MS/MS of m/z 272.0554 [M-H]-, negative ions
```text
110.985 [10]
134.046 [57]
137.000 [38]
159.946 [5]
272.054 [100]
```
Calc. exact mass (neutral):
273.0627
Empirical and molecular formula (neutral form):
C8H12N5O4P
Likely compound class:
Imidazopyrimidines / Purines and purine derivatives
Which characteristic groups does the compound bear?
imidazole; pyrimidine
2D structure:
Nc1ncnc2c1ncn2CCOCP(=O)(O)O
Which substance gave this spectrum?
Adefovir
Instrument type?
Orbitrap ID-X
Energy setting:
NCE 20%
